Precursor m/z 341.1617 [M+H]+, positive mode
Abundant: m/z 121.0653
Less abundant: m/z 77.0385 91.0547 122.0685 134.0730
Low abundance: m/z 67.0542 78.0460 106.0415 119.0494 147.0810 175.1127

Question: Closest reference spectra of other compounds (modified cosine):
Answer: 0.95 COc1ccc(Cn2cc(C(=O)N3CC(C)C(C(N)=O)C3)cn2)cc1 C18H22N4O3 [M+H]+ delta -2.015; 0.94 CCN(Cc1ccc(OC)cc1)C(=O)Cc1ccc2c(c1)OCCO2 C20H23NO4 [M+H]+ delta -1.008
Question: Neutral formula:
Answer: C18H20N4O3
Question: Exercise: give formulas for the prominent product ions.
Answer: 121.0653 C8H9O+, 91.0547 C7H7+, 77.0385 C6H5+
Question: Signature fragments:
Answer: 77.0385 = phenyl
Question: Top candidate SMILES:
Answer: COc1ccc(C2(c3nc(Cc4noc(C)n4)no3)CCCC2)cc1
Question: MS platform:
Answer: Bruker timsTOF Pro 2
Question: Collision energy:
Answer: 60 eV
Question: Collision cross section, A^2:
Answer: 177.8
